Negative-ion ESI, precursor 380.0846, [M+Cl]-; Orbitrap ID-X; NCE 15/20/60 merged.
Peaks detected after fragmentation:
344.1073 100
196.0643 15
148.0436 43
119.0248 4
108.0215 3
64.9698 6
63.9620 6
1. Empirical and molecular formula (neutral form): C17H19N3O3S
2. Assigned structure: O=C(Nc1cccnc1)c1cccc(S(=O)(=O)N2CCCCC2)c1
